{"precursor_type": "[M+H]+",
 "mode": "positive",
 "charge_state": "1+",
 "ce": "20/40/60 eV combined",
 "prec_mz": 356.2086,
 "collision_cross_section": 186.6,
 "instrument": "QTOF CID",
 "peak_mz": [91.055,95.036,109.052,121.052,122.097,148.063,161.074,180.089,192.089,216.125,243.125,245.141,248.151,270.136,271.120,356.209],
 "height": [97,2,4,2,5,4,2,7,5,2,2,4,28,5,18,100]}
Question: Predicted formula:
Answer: C19H25N5O2
Question: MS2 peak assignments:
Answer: 248.151 C12H18N5O+; 180.089 C7H10N5O+; 91.055 C7H7+
Question: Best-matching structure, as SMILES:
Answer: CCC(C)(O)CN(Cc1ccccc1)c1cc(COC)nc2ncnn12
